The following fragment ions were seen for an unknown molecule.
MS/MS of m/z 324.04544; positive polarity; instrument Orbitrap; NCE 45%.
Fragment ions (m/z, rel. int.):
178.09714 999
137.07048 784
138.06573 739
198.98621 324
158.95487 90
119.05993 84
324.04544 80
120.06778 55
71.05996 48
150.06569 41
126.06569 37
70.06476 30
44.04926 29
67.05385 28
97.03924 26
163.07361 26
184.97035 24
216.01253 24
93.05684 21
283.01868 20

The [M+H]+ assignment implies a neutral mass of 324.04544 - 1.0073 = 323.0382 Da.
The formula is C12H14BrN5O (0.0 ppm, RDBE 8).
MS2 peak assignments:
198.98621 C7H8BrN2+, loss of C5H7N3O
178.09714 C9H12N3O+, loss of C3H3BrN2
158.95487 C4H4BrN2+, loss of C8H11N3O
138.06573 C6H8N3O+, loss of C6H7BrN2
137.07048 C7H9N2O+, loss of C5H6BrN3
120.06778 C7H8N2+, loss of C5H7BrN3O
119.05993 C7H7N2+, loss of C5H8BrN3O
Possible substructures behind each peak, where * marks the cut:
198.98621 *CC(C*)Cn1cc(Br)cn1
178.09714 *CC1CN(c2cc(OC)ncn2)C1
158.95487 *Cn1cc(Br)cn1
Final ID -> O(C)c1cc(N2CC(Cn3cc(Br)cn3)C2)ncn1 | C12H14BrN5O
